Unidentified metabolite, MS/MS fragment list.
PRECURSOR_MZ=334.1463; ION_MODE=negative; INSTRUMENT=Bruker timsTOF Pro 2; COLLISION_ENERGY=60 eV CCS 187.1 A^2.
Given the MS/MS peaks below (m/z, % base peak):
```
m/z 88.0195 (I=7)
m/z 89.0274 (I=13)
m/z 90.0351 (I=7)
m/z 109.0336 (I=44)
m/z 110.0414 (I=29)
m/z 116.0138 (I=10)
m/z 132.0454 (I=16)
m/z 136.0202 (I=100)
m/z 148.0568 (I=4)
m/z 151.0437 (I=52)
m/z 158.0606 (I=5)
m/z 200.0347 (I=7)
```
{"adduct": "[M-H]-", "precursor_ion": "C18H21FNO4-", "formula": "C18H22FNO4", "rdbe": "8", "groups": "ester; amide; benzene ring; aryl fluoride", "smiles": "CC(=O)Nc1ccc(F)c(C(=O)OC2C3CCCOC3C2(C)C)c1"}
